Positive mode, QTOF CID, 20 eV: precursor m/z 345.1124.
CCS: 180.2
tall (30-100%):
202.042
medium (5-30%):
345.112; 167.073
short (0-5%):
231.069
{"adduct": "[M+H]+", "candidate_formulas": "C14H18ClFN4O3 (-0.1 ppm), C17H17ClN4O2 (+3.3 ppm), C12H14F6N4O (-6.0 ppm), C20H13FN4O (-6.4 ppm); 91 CHNOPSFCl formulas within 10 ppm", "formula": "C17H17ClN4O2", "fragments": "231.069 C13H12ClN2+; 202.042 C12H9ClN+; 167.073 C12H9N+", "groups": "amide; imide; secondary amine; urea; benzene ring; pyridine; aryl chloride", "smiles": "O=C(CNC(c1cccc(Cl)c1)c1ccccn1)N1CCNC1=O"}
